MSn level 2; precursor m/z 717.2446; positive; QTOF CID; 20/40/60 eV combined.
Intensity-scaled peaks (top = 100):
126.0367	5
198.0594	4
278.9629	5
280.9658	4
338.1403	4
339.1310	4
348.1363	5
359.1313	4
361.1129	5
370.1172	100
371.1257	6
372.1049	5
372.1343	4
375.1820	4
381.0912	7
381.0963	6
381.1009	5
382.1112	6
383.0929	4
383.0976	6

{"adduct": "[2M+Na]+", "formula": "C20H17N3O3"}
